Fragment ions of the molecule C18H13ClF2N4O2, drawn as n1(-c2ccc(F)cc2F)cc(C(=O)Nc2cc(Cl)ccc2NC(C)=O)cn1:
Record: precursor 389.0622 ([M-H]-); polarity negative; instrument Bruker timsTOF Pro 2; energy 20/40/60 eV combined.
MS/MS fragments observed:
128.032 <125> | 131.026 <56> | 139.030 <57> | 141.022 <84> | 152.031 <28> | 159.037 <999> | 165.023 <50> | 167.002 <335> | 179.043 <573> | 191.002 <55> | 209.013 <66> | 309.034 <40> | 329.041 <43> | 347.052 <302> | 389.062 <859>
CCS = 191.7
